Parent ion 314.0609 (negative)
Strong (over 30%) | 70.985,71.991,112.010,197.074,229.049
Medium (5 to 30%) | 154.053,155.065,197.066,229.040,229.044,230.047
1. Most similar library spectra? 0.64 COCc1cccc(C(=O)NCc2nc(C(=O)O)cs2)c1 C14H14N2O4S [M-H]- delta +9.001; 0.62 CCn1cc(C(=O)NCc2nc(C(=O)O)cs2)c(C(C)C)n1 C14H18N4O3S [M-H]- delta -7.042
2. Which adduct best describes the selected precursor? [M-H]-
3. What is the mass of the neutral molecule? 315.0678
4. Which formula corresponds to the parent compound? C15H13N3O3S
5. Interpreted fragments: 112.010 C4H4N2S-
6. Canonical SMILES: Cn1ccc2c(C(=O)NCc3nc(C(=O)O)cs3)cccc21
7. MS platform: Bruker timsTOF Pro 2
8. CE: 40 eV
9. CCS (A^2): 177.4
